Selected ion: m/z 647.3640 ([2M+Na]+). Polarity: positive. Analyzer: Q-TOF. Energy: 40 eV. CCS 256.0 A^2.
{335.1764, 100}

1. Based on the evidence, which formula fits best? C16H28N2O2S
2. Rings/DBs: 4
